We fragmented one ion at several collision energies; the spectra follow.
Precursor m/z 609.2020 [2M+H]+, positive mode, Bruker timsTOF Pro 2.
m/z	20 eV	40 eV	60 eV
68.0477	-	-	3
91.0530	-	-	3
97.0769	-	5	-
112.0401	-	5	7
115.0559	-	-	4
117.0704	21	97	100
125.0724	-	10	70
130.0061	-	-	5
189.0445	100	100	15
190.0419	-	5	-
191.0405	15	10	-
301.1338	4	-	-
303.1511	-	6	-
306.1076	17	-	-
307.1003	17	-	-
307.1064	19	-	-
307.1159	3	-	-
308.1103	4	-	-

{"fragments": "125.0724 C6H9N2O+; 117.0704 C9H9+", "formula": "C16H17ClN2O2", "smiles": "Cc1noc(Cl)c1CC(=O)N(C)C1CCc2ccccc21"}
